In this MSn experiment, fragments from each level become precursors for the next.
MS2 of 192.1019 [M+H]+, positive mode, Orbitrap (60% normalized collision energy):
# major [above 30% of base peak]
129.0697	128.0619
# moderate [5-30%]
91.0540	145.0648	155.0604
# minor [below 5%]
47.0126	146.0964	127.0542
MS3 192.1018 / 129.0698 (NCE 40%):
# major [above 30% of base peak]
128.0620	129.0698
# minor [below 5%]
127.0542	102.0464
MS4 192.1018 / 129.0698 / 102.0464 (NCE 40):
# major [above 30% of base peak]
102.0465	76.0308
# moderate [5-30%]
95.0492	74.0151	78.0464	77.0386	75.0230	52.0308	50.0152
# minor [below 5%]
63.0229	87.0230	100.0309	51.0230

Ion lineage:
C11H14NO2+, minus CH5NO2 gives C10H9+, minus C2H3 gives C8H6+
Formula	C11H13NO2
Smiles	C(=O)(O)C1(N)CCc2ccccc2C1
